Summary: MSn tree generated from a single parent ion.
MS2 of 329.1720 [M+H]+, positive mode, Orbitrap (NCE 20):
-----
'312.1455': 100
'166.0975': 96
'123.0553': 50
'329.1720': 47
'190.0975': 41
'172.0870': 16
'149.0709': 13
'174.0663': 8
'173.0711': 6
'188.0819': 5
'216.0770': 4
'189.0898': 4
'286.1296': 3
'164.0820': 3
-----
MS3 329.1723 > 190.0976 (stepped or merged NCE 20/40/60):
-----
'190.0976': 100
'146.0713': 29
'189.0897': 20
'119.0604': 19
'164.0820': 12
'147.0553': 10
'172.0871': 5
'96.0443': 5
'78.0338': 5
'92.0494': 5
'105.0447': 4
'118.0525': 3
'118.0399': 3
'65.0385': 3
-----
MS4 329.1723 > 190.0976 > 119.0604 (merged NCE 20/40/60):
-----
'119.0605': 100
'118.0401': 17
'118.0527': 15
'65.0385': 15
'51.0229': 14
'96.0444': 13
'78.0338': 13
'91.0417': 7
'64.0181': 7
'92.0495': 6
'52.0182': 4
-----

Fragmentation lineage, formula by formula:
C16H21N6O2+ -(C6H9N3O)-> C10H12N3O+ -(C3H5NO)-> C7H7N2+
1. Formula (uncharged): C16H20N6O2
2. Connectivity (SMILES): Cc1cc(C(=O)N2CCN(c3ncccc3C(N)=O)CC2)n(C)n1
